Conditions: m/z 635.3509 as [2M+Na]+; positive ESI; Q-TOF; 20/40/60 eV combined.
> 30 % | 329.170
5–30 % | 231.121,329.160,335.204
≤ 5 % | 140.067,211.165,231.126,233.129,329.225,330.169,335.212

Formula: C14H22N6O2
Hydrogen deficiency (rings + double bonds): 7
Annotation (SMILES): CCn1ncnc1CN1CCCC(O)(Cc2nc(C)no2)C1
What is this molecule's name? 1-[(1-ethyl-1H-1,2,4-triazol-5-yl)methyl]-3-[(3-methyl-1,2,4-oxadiazol-5-yl)methyl]piperidin-3-ol
